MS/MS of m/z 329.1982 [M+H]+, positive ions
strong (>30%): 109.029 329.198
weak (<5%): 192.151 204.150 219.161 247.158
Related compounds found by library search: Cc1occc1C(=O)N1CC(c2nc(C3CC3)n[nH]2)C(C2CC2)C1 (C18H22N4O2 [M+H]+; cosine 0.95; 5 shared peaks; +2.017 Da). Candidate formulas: C10H26ClFN8O (+2.2 ppm), C18H24N4O2 (+3.0 ppm), C14H29FO7 (+3.6 ppm), C12H26F2N4O4 (-3.9 ppm); 28 CHNOPSFCl formulas within 10 ppm. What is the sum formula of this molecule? C18H24N4O2. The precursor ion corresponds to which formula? C18H25N4O2+. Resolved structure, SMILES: Cc1cocc1C(=O)N1CC(c2nc(C(C)C)n[nH]2)C(C2CC2)C1. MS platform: Bruker timsTOF Pro 2. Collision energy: 20/40/60 eV combined. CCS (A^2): 178.5.
